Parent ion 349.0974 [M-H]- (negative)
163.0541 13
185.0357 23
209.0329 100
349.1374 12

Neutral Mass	350.1049
Formula	C15H18N4O4S
Fragments	185.0357 C10H5N2O2-; 163.0541 C5H11N2O2S-
Smiles	CS(=O)(=O)N1CCN(C(=O)Cn2c(=O)cnc3ccccc32)CC1
Instrument	Orbitrap ID-X
Collision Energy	stepped or merged NCE 20/30/60
